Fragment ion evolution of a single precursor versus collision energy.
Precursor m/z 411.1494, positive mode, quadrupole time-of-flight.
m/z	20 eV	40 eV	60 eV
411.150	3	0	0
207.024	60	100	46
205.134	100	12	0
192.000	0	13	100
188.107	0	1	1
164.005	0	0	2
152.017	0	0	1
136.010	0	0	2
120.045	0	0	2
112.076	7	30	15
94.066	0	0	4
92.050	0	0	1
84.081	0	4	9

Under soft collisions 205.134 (C12H17N2O+) leads; under hard collisions 192.000 (C8H4N2O2S+) leads.
{"adduct": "[M+H]+", "fragments": "205.134 C12H17N2O+; 192.000 C8H4N2O2S+; 112.076 C6H10NO+", "formula": "C21H22N4O3S", "smiles": "COc1cccc2sc(NC(=O)N3CCC(C(=O)Nc4ccccc4)CC3)nc12"}
